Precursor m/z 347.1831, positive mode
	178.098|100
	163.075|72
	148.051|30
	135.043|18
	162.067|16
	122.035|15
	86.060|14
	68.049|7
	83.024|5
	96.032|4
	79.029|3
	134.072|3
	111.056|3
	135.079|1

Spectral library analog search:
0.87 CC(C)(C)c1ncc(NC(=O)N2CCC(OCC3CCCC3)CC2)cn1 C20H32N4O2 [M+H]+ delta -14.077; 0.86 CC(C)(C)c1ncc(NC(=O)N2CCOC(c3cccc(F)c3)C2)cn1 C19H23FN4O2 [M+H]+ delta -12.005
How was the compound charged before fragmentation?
[M+H]+
Which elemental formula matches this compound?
C16H22N6O3
Anyone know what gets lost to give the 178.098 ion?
C7H11N3O2
Proposed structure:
Cc1noc(C2CC(O)CN2C(=O)Nc2ccc(C(C)(C)C)nn2)n1
MS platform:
Bruker timsTOF Pro 2
Energy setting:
60 eV
Collision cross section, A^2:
187.2
